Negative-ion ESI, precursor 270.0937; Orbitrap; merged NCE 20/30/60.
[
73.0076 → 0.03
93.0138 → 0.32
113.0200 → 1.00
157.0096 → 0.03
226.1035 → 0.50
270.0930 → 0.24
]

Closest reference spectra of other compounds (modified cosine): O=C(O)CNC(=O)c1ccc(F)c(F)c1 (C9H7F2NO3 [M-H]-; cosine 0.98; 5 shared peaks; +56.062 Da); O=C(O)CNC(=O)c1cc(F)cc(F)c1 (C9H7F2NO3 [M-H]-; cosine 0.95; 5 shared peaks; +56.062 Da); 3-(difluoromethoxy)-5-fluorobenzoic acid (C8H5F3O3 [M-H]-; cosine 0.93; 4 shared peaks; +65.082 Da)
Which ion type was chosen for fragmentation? [M-H]-
Formulas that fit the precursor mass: C9H22NO4PS (+1.0 ppm), C8H18FN3O4S (+2.8 ppm), C11H15ClFN5 (+3.6 ppm), C13H15F2NO3 (-3.8 ppm); 13 CHNOPSFCl formulas within 5 ppm
Give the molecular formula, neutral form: C13H15F2NO3
Write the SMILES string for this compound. C(=O)(NC(CC(C)C)C(=O)O)c1ccc(F)c(F)c1
Proper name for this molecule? 2-[(3,4-DIFLUOROPHENYL)FORMAMIDO]-4-METHYLPENTANOIC ACID
